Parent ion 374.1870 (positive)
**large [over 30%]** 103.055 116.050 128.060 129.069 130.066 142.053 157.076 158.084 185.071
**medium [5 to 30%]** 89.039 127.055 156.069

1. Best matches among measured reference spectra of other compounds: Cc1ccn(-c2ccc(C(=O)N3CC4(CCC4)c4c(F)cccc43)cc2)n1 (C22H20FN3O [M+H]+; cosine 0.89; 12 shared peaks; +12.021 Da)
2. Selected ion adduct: [M+H]+
3. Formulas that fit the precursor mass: C23H23N3O2 (+1.9 ppm), C15H33ClFN3S2 (+2.4 ppm), C22H28ClNO2 (-3.0 ppm), C15H33ClNO5P (+3.3 ppm); 68 CHNOPSFCl formulas within 10 ppm
4. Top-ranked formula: C23H23N3O2
5. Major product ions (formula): 185.071 C11H9N2O+; 158.084 C10H10N2+; 157.076 C10H9N2+; 142.053 C9H6N2+; 130.066 C9H8N+; 129.069 C10H9+; 116.050 C8H6N+; 103.055 C8H7+
6. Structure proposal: Cn1cc(-c2ccc(C(=O)N3CCOC4(CCc5ccccc54)C3)cc2)cn1
7. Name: 4'-[4-(1-methyl-1H-pyrazol-4-yl)benzoyl]-2,3-dihydrospiro[indene-1,2'-morpholine]
8. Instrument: Bruker timsTOF Pro 2
9. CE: 60 eV
10. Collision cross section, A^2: 196.0
